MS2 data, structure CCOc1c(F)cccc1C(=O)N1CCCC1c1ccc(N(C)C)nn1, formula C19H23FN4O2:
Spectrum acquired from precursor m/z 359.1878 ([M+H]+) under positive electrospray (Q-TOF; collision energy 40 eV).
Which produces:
strong (>30%): 176.1190
medium (5-30%): 174.1033 161.0956 139.0561 [C8H8FO+] 139.0198 [C7H4FO2+] 133.0768
weak (<5%): 167.0510 [C9H8FO2+] 160.0880 132.0689 131.0608 [C8H7N2+] 106.0659
